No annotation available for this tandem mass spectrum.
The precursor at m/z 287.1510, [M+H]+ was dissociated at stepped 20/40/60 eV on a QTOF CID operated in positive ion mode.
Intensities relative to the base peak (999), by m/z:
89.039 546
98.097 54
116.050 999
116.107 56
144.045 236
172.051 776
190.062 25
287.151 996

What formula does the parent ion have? C15H19N4O2+. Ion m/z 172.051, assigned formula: C9H6N3O+. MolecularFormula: C15H18N4O2. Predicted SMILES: CC1(O)CCN(C(=O)c2cc(-c3ccncc3)[nH]n2)CC1. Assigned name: 4-methyl-1-[5-(pyridin-4-yl)-1H-pyrazole-3-carbonyl]piperidin-4-ol.
